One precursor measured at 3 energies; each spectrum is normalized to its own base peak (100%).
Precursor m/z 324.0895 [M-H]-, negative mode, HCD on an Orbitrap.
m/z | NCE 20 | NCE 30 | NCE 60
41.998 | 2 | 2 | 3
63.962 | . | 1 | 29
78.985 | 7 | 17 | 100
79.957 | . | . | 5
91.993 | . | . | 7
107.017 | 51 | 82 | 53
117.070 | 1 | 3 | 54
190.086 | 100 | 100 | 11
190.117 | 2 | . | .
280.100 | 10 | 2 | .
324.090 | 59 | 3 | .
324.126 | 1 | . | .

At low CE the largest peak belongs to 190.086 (C11H12NO2-); by high CE, 78.985 (CH3O2S-) is largest.
{"fragments": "190.086 C11H12NO2-, 117.070 C9H9-, 107.017 C3H7O2S-, 78.985 CH3O2S-, 63.962 O2S-", "formula": "C15H19NO5S", "smiles": "C(C)(C(=O)N1CC(C(=O)O)C(c2ccccc2)C1)S(C)(=O)=O"}
